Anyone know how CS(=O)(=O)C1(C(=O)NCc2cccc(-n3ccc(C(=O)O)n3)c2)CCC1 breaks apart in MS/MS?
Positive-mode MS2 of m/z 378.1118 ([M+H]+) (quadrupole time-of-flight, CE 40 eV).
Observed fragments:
mz,intensity
130.0664,5
155.0612,10
156.0690,11
157.0770,7
171.0801,10
183.0566,18
196.0987,11
198.0662,13
201.0669,100
224.0950,15
226.0640,7
252.1135,9
280.1088,98
298.1194,15
360.1011,52
378.1143,8
